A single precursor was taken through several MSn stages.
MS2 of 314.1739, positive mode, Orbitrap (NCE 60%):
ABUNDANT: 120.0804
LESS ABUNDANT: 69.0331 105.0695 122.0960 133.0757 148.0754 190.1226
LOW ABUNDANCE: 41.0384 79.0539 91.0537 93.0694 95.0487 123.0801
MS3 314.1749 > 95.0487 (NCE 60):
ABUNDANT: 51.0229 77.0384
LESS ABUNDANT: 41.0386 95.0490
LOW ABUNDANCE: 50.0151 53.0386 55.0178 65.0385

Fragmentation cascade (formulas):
C19H24NO3+ -(C13H17NO2)-> C6H7O+
{"adduct": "[M+H]+", "formula": "C19H23NO3", "smiles": "COc1ccccc1OCCCC(=O)Nc1ccc(C)c(C)c1"}
